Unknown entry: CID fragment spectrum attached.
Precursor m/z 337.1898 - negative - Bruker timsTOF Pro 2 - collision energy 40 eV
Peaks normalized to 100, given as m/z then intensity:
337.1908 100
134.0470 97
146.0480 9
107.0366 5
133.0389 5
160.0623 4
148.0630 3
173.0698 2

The [M-H]- assignment implies a neutral mass of 337.1898 + 1.0073 = 338.1971 Da.
Within 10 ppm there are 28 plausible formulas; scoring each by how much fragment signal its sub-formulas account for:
C17H22N8 +1.0 ppm, 100%
C16H27ClN6 -4.4 ppm, 100%
C16H26N4O4 +4.9 ppm, 100%
Parsimony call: C17H22N8 (+1.0 ppm, RDBE 11) beats C16H27ClN6, which covers the fragments equally but needs more heteroatom kinds.
How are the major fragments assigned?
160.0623 C7H6N5-, loss of C10H15N3
148.0630 C6H6N5-, loss of C11H15N3
146.0480 C6H4N5-, loss of C11H17N3
134.0470 C5H4N5-, loss of C12H17N3; deprotonated adenine
133.0389 C5H3N5-, loss of C12H18N3
Matched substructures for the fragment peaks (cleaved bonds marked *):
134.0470 *N(*)c1ncnc2nc[nH]c12
133.0389 *N(*)c1ncnc2nc[nH]c12
The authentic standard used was 6-(3-{5H,6H,7H,8H,9H-[1,2,4]triazolo[4,3-a]azepin-3-yl}piperidin-1-yl)-7H-purine, C17H22N8, SMILES C1CCCCn2c1nnc2C1CCCN(c2ncnc3nc[nH]c23)C1.
